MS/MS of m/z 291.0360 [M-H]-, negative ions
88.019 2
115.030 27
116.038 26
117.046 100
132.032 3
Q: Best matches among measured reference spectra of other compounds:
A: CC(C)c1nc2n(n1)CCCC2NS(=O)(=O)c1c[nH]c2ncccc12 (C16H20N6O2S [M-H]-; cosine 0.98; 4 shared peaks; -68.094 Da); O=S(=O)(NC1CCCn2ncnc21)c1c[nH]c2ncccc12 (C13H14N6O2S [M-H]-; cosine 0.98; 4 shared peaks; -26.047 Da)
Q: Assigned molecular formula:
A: C12H9FN4O2S
Q: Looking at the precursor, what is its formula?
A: C12H8FN4O2S-
Q: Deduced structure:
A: O=S(=O)(Nc1ccc(F)cn1)c1c[nH]c2ncccc12
Q: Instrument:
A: Bruker timsTOF Pro 2
Q: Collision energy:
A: 60 eV
Q: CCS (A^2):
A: 156.9
